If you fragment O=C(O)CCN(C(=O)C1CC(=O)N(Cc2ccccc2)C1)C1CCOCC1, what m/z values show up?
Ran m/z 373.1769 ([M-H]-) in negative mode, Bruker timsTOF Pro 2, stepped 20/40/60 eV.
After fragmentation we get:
98.0251/4
154.0880/7
172.0992/19
182.0824/84
183.0783/5
301.1552/100
327.1810/7
373.1771/49
Ion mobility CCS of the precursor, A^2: 203.5
